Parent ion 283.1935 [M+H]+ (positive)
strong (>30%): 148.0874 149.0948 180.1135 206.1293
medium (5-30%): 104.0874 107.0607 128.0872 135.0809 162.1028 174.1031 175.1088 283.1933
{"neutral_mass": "282.1856", "formula": "C14H23FN4O", "fragments": "206.1293 C11H16N3O+, 180.1135 C9H14N3O+, 174.1031 C10H12N3+, 148.0874 C8H10N3+, 107.0607 C6H7N2+", "smiles": "COCc1nc(C)cc(N2CCN(CCCF)CC2)n1", "instrument": "Bruker timsTOF Pro 2", "collision_energy": "40 eV", "ccs": "172.5"}
